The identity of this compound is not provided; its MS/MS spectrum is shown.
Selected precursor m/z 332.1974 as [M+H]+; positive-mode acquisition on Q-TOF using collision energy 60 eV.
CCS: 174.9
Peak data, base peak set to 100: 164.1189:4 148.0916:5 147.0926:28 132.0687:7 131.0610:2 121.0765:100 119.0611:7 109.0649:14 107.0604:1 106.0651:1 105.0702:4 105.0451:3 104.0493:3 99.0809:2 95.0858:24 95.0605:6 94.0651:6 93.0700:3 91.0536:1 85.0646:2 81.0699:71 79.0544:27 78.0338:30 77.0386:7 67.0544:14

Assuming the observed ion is [M+H]+, M is 332.1974 - 1.0073 = 331.1901 Da.
Of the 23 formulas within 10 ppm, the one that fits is C18H25N3O3 (+1.6 ppm, RDBE 8).
Major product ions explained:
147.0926 C9H11N2+, loss of C9H15NO3
121.0765 C7H9N2+, loss of C11H17NO3
109.0649 C7H9O+, loss of C11H17N3O2
95.0858 C7H11+, loss of C11H15N3O3
81.0699 C6H9+, loss of C12H17N3O3
79.0544 C6H7+, loss of C12H19N3O3
78.0338 C5H4N+, loss of C13H22N2O3
Correct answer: O=C(O)CC1(CC(=O)N2CCN(c3ccccn3)CC2)CCCC1 with formula C18H25N3O3
Heads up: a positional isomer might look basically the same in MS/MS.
